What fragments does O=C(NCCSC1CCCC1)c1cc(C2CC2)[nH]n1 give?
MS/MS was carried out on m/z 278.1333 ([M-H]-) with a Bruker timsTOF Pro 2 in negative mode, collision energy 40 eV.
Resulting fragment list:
101.043 100
107.062 16
132.057 3
176.082 6
